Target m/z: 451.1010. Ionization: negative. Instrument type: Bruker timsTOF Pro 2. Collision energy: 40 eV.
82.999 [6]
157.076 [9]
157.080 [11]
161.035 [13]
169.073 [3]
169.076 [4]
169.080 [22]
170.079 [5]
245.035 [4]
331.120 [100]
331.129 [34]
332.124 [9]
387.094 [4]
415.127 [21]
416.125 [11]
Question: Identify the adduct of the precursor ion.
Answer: [M+Cl]-
Question: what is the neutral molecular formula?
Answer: C23H20N4O2S
Question: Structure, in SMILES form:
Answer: O=C(Nc1cccc(C(=O)N2CCCC2c2nc3ccccc3[nH]2)c1)c1cccs1
